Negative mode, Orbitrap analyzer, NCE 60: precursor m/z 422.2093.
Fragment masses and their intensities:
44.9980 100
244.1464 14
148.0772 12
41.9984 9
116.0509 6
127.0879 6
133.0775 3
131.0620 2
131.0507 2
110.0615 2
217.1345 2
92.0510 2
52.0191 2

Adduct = [M+HCOO]-
Candidate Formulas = C10H26F3N9O3 (+0.1 ppm), C23H27N3O2 (+2.0 ppm), C17H29F2N3O4 (-4.0 ppm); 23 CHNOPSFCl formulas within 5 ppm
Formula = C23H27N3O2
Fragments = 244.1464 C14H18N3O-; 148.0772 C9H10NO-; 41.9984 CNO-
Diagnostic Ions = 41.9984 = cyanate
Smiles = O=C(NC1CC1c1cccnc1)C1CCN(C(=O)CCc2ccccc2)CC1
